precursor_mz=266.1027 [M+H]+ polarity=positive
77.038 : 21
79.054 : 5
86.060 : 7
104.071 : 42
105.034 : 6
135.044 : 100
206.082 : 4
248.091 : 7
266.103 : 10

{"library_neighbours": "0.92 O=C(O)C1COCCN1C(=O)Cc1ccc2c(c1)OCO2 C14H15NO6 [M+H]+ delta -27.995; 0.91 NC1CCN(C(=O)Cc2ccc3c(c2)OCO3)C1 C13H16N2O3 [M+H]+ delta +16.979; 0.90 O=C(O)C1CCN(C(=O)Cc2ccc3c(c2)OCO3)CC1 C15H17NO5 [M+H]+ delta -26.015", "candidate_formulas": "C13H15NO5 (+1.5 ppm), C11H17F2NO2S (+2.3 ppm), C14H11N5O (-3.5 ppm), C7H16N5O4P (+5.4 ppm), C8H15F4NO4 (+6.4 ppm); 15 CHNOPSFCl formulas within 10 ppm", "formula": "C13H15NO5", "fragments": "248.091 C13H14NO4+, 135.044 C8H7O2+, 104.071 C4H10NO2+, 86.060 C4H8NO+, 77.038 C6H5+", "diagnostic_ions": "135.044 = methylenedioxybenzyl or methoxybenzoyl, 77.038 = phenyl", "groups": "carboxylic acid, amide, benzene ring", "name": "3-[2-(1,3-dioxaindan-5-yl)-N-methylacetamido]propanoic acid", "smiles": "c12ccc(CC(=O)N(C)CCC(=O)O)cc1OCO2", "instrument": "Bruker timsTOF Pro 2", "collision_energy": "stepped 20/40/60 eV", "ccs": "157.8"}
